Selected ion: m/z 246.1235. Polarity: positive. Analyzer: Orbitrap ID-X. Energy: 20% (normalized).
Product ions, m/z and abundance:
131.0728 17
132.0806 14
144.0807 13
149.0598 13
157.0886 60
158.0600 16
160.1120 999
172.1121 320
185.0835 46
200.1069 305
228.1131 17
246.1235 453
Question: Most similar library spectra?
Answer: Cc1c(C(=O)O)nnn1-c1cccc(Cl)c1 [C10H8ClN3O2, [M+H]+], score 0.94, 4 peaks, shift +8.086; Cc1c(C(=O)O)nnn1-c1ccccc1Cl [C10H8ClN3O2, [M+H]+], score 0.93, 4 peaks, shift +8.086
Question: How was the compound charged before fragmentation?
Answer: [M+H]+
Question: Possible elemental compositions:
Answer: C13H15N3O2 (-0.8 ppm), C10H19ClF3N (+1.7 ppm), C8H16ClN7 (+2.7 ppm), C8H18F3N3S (-4.6 ppm); 6 CHNOPSFCl formulas within 5 ppm
Question: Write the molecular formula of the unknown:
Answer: C13H15N3O2
Question: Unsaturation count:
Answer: 8
Question: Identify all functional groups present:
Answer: carboxylic acid, benzene ring
Question: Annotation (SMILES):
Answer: Cc1ccc(-n2nnc(C(=O)O)c2C(C)C)cc1
